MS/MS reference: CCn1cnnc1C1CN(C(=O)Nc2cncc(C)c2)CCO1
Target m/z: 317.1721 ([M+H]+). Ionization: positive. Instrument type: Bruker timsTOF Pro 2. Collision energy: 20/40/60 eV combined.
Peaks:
   Ion m/z   Relative        ion
    80.050          2     C5H6N+
    84.056          3    C3H6N3+
    86.061          8    C4H8NO+
    92.050          2     C6H6N+
    98.072          6    C4H8N3+
   107.061          2    C6H7N2+
   110.072          2    C5H8N3+
   112.087          7   C5H10N3+
   119.024          3   C6H3N2O+
   128.082          2  C5H10N3O+
   135.056        100   C7H7N2O+
   183.124         93  C8H15N4O+
Collision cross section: 174.5
